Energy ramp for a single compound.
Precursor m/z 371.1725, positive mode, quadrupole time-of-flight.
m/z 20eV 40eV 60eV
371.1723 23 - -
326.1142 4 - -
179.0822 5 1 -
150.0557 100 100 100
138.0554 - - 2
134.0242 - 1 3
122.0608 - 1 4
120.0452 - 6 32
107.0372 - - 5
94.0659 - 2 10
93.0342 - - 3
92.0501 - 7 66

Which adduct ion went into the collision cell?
[M+H]+
Which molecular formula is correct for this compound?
C19H22N4O4
Structural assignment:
O=C(c1ccc(C)nc1OC)N1CC2CC1C2c1ocnc1C(=O)N(C)C
